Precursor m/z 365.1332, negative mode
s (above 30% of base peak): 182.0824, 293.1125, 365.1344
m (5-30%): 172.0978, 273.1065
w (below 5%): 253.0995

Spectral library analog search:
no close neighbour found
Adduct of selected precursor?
[M-H]-
Chemical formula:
C15H21F3N2O5
Assigned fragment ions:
293.1125 C12H16F3N2O3-, 182.0824 C9H12NO3-, 172.0978 C8H14NO3-
Mass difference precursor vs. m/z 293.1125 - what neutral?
C3H4O2
What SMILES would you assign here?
O=C(O)CCN(CC1CCCO1)C(=O)C1CC(=O)N(CC(F)(F)F)C1
MS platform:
Bruker timsTOF Pro 2
Energy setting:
20 eV
CCS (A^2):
183.1
